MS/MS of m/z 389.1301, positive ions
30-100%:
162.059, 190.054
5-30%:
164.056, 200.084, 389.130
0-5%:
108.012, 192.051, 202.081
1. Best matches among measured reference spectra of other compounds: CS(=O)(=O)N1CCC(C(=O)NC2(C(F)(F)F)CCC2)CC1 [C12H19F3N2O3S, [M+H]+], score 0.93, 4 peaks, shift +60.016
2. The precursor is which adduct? [M+H]+
3. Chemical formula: C17H25ClN2O4S
4. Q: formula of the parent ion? C17H26ClN2O4S+
5. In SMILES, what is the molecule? CC(C)COc1ccc(NC(=O)C2CCN(S(C)(=O)=O)CC2)cc1Cl
6. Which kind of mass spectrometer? Bruker timsTOF Pro 2
7. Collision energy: 20 eV
8. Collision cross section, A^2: 196.5
